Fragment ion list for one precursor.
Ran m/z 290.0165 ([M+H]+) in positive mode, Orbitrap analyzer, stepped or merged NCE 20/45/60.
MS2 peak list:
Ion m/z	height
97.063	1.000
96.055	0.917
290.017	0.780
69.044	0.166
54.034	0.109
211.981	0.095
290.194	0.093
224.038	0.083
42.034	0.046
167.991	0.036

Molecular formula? C10H9ClFN3O2S
What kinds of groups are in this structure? sulfonamide; benzene ring; pyrazole; aryl fluoride; aryl chloride
Annotated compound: 3-chloro-2-fluoro-N-(1-methyl-1H-pyrazol-3-yl)benzene-1-sulfonamide
Proposed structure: Cn1ccc(NS(=O)(=O)c2cccc(Cl)c2F)n1
